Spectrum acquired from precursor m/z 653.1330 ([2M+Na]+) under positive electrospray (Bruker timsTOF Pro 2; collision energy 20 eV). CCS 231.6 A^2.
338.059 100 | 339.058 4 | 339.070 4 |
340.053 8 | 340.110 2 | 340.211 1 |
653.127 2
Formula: C12H17N3O3S2
Which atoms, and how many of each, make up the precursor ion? C24H34N6NaO6S4+
